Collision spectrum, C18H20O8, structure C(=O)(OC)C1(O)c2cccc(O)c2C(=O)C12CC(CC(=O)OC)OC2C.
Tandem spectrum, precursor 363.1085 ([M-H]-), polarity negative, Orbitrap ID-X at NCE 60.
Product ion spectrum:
strong (>30%): 183.0450 [C12H7O2-] 200.0476 [C12H8O3-] 201.0553 [C12H9O3-] 187.0399 [C11H7O3-] 303.0859 [C16H15O6-]
medium (5-30%): 199.0398 [C12H7O3-] 227.0345 [C13H7O4-] 173.0243 [C10H5O3-] 157.0659 [C11H9O-] 259.0602 [C14H11O5-] 186.0321 [C11H6O3-] 174.0322 [C10H6O3-] 41.0032 [C2HO-] 73.0295 [C3H5O2-] 185.0607 [C12H9O2-] 171.0452 [C11H7O2-] 229.0501 [C13H9O4-] 211.0397 [C13H7O3-] 209.0240 [C13H5O3-] 173.0609 [C11H9O2-]
